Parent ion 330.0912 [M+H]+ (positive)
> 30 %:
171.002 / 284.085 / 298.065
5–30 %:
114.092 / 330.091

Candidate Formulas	C16H15N3O3S (+1.6 ppm), C15H17ClFNO4 (+2.8 ppm), C13H13F6NO2 (-3.4 ppm), C18H13F2NO3 (-7.4 ppm); 69 CHNOPSFCl formulas within 10 ppm
Formula	C15H17ClFNO4
Fragments	298.065 C14H14ClFNO3+, 284.085 C14H16ClFNO2+, 171.002 C8H5ClFO+
Smiles	COCC1(C(=O)O)CCCN1C(=O)c1ccc(C)c(Cl)c1F
Instrument	Bruker timsTOF Pro 2
Collision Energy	20 eV
Ccs	169.3
